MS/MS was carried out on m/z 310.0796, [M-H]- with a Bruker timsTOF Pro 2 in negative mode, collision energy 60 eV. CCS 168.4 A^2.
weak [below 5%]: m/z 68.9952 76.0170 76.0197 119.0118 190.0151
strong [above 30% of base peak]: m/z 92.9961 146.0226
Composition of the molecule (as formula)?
C14H12F3N3O2
Please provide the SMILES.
C(F)(F)(F)c1ncccc1C(=O)Nc1cc(C)cnc1OC
